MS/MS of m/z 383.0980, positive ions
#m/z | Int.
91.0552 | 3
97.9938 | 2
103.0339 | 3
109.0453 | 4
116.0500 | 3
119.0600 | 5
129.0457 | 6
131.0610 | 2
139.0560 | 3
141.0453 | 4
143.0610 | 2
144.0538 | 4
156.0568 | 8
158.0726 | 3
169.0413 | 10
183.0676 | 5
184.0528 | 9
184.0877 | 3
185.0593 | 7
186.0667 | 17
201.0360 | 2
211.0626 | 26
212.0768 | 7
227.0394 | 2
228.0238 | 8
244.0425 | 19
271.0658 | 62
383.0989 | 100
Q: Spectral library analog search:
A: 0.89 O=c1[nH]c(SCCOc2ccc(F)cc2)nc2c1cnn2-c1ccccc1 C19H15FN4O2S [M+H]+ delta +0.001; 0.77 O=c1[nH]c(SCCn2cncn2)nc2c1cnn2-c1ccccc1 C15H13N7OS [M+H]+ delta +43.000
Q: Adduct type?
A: [M+H]+
Q: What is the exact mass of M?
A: 382.0900
Q: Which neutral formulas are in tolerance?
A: C19H21ClFO3P (+1.7 ppm), C19H15FN4O2S (+2.0 ppm), C16H14ClF3N6 (-3.5 ppm), C11H22F3N2O5PS (-8.4 ppm); 177 CHNOPSFCl formulas within 10 ppm
Q: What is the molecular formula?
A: C19H15FN4O2S
Q: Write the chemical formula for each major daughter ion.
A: 109.0453 C7H6F+
Q: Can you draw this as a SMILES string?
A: c1(SCCOc2ccccc2F)nc2c(cnn2-c2ccccc2)c(=O)[nH]1
Q: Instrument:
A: Bruker timsTOF Pro 2
Q: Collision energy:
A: 20/40/60 eV combined
Q: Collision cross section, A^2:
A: 186.3
